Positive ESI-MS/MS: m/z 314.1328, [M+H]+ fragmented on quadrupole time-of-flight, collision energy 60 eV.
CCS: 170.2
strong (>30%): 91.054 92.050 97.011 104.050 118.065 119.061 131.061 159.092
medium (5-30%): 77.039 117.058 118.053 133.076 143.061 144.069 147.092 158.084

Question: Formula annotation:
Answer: C17H19N3OS
Question: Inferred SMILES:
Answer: CCn1c(CN(C)C(=O)Cc2cccs2)nc2ccccc21
